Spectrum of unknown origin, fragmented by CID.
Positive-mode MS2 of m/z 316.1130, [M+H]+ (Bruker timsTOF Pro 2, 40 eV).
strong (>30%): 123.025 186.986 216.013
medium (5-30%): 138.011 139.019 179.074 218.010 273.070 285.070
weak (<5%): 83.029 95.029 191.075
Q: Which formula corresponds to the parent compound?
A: C13H18FN3O3S
Q: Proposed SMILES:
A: C1CN(C(=O)c2cc(S(=O)(=O)NC)ccc2F)CCN1C
Q: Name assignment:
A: 4-fluoro-N-methyl-3-(4-methylpiperazine-1-carbonyl)benzene-1-sulfonamide
